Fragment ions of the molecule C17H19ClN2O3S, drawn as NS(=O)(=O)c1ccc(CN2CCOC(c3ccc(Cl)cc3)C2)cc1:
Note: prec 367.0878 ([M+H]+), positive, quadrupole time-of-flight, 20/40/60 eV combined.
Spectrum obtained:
strong (>30%): 106.066 367.089 107.050
medium (5-30%): 170.028 77.039
weak (<5%): 166.042 197.060 198.068 79.055 130.066 131.073
